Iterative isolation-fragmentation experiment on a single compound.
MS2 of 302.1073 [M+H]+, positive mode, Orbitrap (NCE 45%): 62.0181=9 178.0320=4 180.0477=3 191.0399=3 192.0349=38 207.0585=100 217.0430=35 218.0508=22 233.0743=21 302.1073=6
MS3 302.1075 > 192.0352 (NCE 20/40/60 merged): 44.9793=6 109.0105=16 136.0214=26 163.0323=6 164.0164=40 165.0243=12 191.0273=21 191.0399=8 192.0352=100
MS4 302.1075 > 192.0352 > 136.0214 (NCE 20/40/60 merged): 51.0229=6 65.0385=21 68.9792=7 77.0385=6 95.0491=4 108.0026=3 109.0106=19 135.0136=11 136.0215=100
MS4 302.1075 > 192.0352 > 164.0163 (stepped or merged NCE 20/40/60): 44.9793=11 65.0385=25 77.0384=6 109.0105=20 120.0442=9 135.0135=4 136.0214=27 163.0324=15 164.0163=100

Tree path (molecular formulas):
C14H16N5OS+ -(C5H8N3)-> C9H8N2OS+ -(C2H2NO)-> C7H6NS+
C14H16N5OS+ -(C5H8N3)-> C9H8N2OS+ -(CH2N)-> C8H6NOS+
{"formula": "C14H15N5OS", "smiles": "COc1ccc(C)c2sc(N3CC(n4nccn4)C3)nc12"}
